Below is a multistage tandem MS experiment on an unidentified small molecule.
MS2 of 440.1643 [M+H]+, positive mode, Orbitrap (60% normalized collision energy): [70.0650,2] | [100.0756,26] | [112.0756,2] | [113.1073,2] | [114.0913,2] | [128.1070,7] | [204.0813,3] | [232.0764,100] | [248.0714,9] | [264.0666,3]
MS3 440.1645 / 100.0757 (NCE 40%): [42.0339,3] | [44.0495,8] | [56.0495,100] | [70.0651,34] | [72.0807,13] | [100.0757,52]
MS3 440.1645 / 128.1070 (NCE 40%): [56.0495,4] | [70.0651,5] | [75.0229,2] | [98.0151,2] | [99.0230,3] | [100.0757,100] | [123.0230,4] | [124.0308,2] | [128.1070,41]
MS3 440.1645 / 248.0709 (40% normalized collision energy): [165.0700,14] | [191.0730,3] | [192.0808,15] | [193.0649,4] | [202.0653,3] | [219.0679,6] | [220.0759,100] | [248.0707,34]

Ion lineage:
C23H26N3O4S+, minus C18H16N2O3S gives C5H10NO+
C23H26N3O4S+, minus C16H12N2O3S gives C7H14NO+
1. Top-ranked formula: C23H25N3O4S
2. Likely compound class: Isoquinolones and derivatives
3. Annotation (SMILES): O=c1[nH]c2c(c3ccccc13)Cc1cc(S(=O)(=O)NCCCN3CCOCC3)ccc1-2
